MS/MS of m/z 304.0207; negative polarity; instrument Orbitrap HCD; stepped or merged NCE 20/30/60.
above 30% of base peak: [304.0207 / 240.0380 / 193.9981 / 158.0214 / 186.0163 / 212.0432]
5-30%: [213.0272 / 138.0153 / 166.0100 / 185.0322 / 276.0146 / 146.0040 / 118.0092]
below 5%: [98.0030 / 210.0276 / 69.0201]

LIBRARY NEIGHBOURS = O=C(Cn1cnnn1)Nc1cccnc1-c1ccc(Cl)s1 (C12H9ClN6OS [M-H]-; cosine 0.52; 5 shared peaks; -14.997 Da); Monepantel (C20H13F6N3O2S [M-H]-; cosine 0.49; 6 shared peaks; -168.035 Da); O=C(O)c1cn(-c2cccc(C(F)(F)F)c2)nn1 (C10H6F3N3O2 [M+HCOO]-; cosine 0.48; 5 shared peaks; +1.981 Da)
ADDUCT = [M-H]-
CANDIDATE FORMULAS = C13H6ClF2N5 (0.0 ppm), C9H7F3N5O2P (-3.2 ppm), C10H7ClF3N5O (-3.8 ppm); 30 CHNOPSFCl formulas within 5 ppm
FORMULA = C10H7ClF3N5O
FRAGMENTS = 193.9981 C7H4ClF3N-, 186.0163 C8H3F3NO-, 166.0100 C8H2F2NO-, 158.0214 C7H3F3N-, 138.0153 C7H2F2N-
SMILES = O=C(Cn1cnnn1)Nc1cc(C(F)(F)F)ccc1Cl
